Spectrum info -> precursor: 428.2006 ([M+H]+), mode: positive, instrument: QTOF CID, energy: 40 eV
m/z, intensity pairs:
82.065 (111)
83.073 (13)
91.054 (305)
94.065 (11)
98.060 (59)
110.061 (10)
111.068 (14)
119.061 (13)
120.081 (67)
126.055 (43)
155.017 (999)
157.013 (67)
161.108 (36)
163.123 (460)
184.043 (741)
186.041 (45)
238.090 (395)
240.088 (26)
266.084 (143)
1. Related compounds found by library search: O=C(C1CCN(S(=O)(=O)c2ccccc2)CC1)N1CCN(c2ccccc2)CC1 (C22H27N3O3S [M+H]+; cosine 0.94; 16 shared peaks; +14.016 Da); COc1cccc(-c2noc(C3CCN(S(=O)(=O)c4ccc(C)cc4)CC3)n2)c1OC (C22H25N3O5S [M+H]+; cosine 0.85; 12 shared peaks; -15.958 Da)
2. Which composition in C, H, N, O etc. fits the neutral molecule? C23H29N3O3S
3. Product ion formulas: 266.084 C13H16NO3S+; 238.090 C12H16NO2S+; 184.043 C8H10NO2S+; 163.123 C10H15N2+; 155.017 C7H7O2S+; 120.081 C8H10N+; 91.054 C7H7+; 82.065 C5H8N+
4. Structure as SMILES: Cc1ccc(S(=O)(=O)N2CCC(C(=O)N3CCN(c4ccccc4)CC3)CC2)cc1
